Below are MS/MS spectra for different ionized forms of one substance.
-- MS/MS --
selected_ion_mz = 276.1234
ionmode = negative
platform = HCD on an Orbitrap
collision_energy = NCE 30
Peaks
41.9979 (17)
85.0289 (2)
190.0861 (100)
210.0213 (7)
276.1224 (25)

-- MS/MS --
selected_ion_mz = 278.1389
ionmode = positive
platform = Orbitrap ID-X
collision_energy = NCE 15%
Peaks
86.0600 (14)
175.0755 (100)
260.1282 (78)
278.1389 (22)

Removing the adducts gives 277.1307 from 276.1234 as [M-H]-; 277.1316 from 278.1389 as [M+H]+.
FORMULA: C15H19NO4
FRAGMENTS: from the [M+H]+ precursor, 260.1282 C15H18NO3+; 175.0755 C11H11O2+; 86.0600 C4H8NO+
SMILES: O=C(NCC(C)C(=O)O)c1cccc(C2CCOC2)c1
